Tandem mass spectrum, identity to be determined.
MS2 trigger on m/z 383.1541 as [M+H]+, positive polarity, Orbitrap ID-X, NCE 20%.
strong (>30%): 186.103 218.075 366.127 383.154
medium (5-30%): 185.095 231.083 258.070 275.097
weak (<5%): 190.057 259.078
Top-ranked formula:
C20H22N4O2S
Can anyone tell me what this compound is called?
A2ti-1
SMILES:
CCc1ccccc1-n1c(COc2ccccc2C)nnc1SCC(N)=O
